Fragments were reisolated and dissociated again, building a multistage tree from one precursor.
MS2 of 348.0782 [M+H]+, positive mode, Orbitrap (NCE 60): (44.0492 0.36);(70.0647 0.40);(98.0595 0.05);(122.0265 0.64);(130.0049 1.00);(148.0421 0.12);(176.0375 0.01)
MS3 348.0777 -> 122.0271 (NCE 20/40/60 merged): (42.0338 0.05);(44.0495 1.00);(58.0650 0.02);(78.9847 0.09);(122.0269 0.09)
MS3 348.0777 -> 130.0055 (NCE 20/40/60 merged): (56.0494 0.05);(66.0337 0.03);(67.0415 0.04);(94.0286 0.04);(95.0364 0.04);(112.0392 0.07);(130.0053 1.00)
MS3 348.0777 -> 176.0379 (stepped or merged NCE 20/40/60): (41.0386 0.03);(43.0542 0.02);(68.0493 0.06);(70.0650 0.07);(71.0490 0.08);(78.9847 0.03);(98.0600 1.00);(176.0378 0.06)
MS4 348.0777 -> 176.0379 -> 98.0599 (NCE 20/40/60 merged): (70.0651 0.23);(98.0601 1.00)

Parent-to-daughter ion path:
C13H19ClN3O4S+ -(C10H11ClN2O2)-> C3H8NO2S+
C13H19ClN3O4S+ -(C8H14N2O3S)-> C5H5ClNO+
C13H19ClN3O4S+ -(C7H9ClN2O)-> C6H10NO3S+ -(CH2O2S)-> C5H8NO+
formula	C13H18ClN3O4S
smiles	CN(CC(=O)N1CCC(Oc2ccncc2Cl)C1)S(C)(=O)=O
